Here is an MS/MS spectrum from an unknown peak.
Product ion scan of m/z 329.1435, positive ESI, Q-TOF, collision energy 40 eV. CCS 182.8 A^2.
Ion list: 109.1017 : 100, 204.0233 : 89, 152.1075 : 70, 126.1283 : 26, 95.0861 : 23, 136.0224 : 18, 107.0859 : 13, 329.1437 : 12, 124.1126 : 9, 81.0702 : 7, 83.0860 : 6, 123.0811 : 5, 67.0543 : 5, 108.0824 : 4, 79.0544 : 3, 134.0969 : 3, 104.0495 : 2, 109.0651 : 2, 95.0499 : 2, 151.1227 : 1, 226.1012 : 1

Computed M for [M+H]+: 329.1435 - 1.0073 = 328.1362
Got 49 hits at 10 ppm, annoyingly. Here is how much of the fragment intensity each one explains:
C11H19F3N4O4 +1.2 ppm, 94%
C17H20N4OS +1.3 ppm, 99%
C16H22ClFN2O2 +2.6 ppm, 95%
C15H22FN2O3P +3.1 ppm, 95%
C14H18F2N4O3 +4.7 ppm, 95%
With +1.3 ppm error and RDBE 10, C17H20N4OS fits the fragments better than the alternatives.
Top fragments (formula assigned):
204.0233 C9H6N3OS+, loss of C8H15N
152.1075 C9H14NO+, loss of C8H7N3S
126.1283 C8H16N+, loss of C9H5N3OS
124.1126 C8H14N+, loss of C9H7N3OS
109.1017 C8H13+, loss of C9H8N4OS
107.0859 C8H11+, loss of C9H10N4OS
95.0861 C7H11+, loss of C10H10N4OS
Fragmentation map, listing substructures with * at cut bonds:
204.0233 *C(=O)Nc1nc(-c2ccccc2)ns1
152.1075 *C(=O)N1CC2CCCCC2C1
126.1283 *N1CC2CCCCC2C1
124.1126 *N1CC2CCCCC2C1
Record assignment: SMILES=O=C(Nc1nc(-c2ccccc2)ns1)N1CC2CCCCC2C1; formula=C17H20N4OS
